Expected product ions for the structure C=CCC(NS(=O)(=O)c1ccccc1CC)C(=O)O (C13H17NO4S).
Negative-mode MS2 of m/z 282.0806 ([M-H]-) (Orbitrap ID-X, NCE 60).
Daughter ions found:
strong (>30%): 184.0430 [C8H10NO2S-] 63.9619 [O2S-]
medium (5-30%): 169.0322 [C8H9O2S-] 79.9806 [H2NO2S-] 78.9856 78.9728 [HNO2S-] 72.0085 [C2H2NO2-]
